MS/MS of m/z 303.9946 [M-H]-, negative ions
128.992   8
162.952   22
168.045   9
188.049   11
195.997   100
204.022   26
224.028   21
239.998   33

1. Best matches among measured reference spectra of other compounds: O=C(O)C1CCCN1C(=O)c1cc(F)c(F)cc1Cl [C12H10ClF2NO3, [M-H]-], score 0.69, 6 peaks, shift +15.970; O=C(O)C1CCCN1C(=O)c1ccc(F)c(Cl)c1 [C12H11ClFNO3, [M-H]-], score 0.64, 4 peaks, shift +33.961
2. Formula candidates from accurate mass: C12H10Cl2FNO3 (-1.0 ppm), C14H9ClNO3P (+3.3 ppm), C9H9ClF4NO2P (+7.6 ppm), C7H5F5N3O3P (+9.9 ppm); 65 CHNOPSFCl formulas within 10 ppm
3. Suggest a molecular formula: C12H10Cl2FNO3
4. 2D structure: O=C(O)C1CCCN1C(=O)c1cc(F)c(Cl)cc1Cl
5. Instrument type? Bruker timsTOF Pro 2
6. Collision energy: 40 eV
7. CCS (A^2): 162.2
